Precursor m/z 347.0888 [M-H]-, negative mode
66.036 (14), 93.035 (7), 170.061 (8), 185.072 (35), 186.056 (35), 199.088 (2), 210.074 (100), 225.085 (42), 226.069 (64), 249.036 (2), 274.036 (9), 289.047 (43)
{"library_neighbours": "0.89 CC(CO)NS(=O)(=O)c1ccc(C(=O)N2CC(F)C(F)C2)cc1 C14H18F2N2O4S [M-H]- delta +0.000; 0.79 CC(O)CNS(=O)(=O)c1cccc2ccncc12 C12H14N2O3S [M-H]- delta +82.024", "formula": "C14H18F2N2O4S", "fragments": "289.047 C11H11F2N2O3S-, 274.036 C11H10F2NO3S-, 210.074 C11H10F2NO-, 170.061 C11H8NO-", "name": "4-[(3R,4S)-3,4-difluoropyrrolidine-1-carbonyl]-N-(2-hydroxypropyl)benzene-1-sulfonamide", "smiles": "CC(O)CNS(=O)(=O)c1ccc(C(=O)N2CC(F)C(F)C2)cc1", "instrument": "Bruker timsTOF Pro 2", "collision_energy": "40 eV", "ccs": "182.8"}
